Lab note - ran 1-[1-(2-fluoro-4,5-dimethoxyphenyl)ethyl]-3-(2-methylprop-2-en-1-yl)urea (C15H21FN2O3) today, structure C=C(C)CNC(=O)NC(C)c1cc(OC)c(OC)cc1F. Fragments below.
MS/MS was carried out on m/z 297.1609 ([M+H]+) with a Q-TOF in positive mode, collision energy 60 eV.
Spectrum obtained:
strong (>30%): 109.0453 125.0403 137.0404 152.0641 153.0354 139.0561 168.0590
medium (5-30%): 97.0453 77.0392 138.0479 91.0548 103.0548 122.0531 121.0454 111.0609 167.0514
